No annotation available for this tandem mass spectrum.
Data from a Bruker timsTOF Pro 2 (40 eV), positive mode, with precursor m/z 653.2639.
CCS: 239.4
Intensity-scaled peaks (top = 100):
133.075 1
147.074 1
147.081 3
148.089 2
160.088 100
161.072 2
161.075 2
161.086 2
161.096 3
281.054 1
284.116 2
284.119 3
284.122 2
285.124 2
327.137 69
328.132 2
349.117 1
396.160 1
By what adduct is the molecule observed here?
[2M+H]+
Mass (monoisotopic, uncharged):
326.1291
Report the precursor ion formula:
C32H31F2N12O2+
Molecular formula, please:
C16H15FN6O
Putative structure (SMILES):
Cc1nnnn1-c1cccc(NCC(=O)Nc2ccccc2F)c1
